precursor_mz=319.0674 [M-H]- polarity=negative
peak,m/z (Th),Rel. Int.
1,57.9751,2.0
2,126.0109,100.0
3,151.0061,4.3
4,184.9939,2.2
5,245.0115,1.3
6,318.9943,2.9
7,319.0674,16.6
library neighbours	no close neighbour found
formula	C16H17ClN2OS
fragments	126.0109 C6H5ClN-
smiles	COc1ccc(CCNC(=S)Nc2cccc(Cl)c2)cc1
instrument	Orbitrap ID-X
collision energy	NCE 20
